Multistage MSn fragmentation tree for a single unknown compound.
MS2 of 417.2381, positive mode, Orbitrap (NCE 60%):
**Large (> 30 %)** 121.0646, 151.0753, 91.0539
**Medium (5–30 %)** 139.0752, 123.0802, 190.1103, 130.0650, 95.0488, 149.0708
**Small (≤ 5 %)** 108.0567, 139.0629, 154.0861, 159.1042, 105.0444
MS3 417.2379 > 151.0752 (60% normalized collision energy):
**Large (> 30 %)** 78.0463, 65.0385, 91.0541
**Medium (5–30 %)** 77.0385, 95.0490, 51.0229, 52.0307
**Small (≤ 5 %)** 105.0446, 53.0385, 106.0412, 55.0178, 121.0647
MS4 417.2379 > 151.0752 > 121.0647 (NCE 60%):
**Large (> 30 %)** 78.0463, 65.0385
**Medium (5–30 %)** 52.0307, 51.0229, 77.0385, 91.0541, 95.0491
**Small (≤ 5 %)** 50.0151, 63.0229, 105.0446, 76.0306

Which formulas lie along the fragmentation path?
C23H33N2O5+ -(C14H22N2O3)-> C9H11O2+ -(CH2O)-> C8H9O+
Question: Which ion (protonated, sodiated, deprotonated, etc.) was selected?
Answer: [M+H]+
Question: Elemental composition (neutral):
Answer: C23H32N2O5
Question: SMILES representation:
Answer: COc1ccc(OC)c(COCC(O)CN2CCN(c3ccccc3OC)CC2)c1
